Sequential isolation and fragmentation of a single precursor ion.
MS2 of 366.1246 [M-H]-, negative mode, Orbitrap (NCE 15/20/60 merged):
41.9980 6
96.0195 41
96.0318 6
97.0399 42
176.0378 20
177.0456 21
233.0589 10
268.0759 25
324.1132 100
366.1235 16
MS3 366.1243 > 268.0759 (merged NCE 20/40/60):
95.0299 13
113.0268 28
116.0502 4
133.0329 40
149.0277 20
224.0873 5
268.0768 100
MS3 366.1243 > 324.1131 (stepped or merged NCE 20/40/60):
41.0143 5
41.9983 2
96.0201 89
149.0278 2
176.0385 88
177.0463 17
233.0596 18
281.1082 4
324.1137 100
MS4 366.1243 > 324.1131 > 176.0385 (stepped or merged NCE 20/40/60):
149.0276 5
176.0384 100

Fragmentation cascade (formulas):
C20H17FN3O3- -(C2H2O)-> C18H15FN3O2- -(C6H11FNO2)-> C12H4N2-
{"formula": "C20H18FN3O3", "smiles": "Cc1cc(NC(=O)C(Cc2ccccc2)NC(=O)c2cccc(F)c2)no1"}
